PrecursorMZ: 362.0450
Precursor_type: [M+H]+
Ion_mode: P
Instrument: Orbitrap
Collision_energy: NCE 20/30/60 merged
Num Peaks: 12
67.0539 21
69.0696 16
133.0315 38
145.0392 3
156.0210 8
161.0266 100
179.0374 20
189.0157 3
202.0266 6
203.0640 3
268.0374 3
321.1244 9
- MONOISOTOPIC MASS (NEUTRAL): 361.0387
- Formula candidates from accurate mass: C13H11ClF3N5S (+0.4 ppm), C11H13ClF4N3O2P (+2.0 ppm), C14H16ClNO6S (-2.7 ppm), C12H15ClF3NO4S (+4.1 ppm); 74 CHNOPSFCl formulas within 5 ppm
- Give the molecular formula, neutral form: C14H16ClNO6S
- Precursor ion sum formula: C14H17ClNO6S+
- Fragment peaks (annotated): 161.0266 C6H9O3S+; 156.0210 C7H7ClNO+; 133.0315 C5H9O2S+; 69.0696 C5H9+; 67.0539 C5H7+
- rdbe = 7
- Which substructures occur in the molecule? carboxylic acid; amide; sulfone; benzene ring; aryl chloride
- Please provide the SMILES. O=C(O)COc1ccc(NC(=O)CC2CCS(=O)(=O)C2)cc1Cl
